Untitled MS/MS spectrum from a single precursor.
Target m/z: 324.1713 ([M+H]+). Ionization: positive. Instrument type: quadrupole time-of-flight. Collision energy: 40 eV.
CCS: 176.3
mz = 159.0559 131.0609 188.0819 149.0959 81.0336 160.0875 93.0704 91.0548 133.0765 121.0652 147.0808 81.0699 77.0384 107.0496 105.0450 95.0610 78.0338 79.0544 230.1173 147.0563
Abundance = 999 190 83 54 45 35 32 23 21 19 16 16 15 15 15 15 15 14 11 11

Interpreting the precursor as [M+H]+ gives M = 324.1713 - 1.0073, i.e. 323.1640 Da.
formula_candidates=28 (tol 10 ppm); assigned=C19H21N3O2; error=+2.0 ppm; rdbe=11
Annotated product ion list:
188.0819 C10H10N3O+, loss of C9H12O
159.0559 C9H7N2O+, loss of C10H15NO
149.0959 C10H13O+, loss of C9H9N3O
131.0609 C8H7N2+, loss of C11H15NO2
81.0336 C5H5O+, loss of C14H17N3O
For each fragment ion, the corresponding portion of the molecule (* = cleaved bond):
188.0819 *CN(*)Cc1cc(=O)n2ccccc2n1
159.0559 *Cc1cc(=O)n2ccccc2n1
149.0959 *CCC(C)CC(*)c1ccco1
81.0336 *C(*)c1ccco1
Matched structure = 2-{[2-(furan-2-yl)-4-methylpiperidin-1-yl]methyl}-4H-pyrido[1,2-a]pyrimidin-4-one, C19H21N3O2, CC1CCN(Cc2cc(=O)n3ccccc3n2)C(c2ccco2)C1
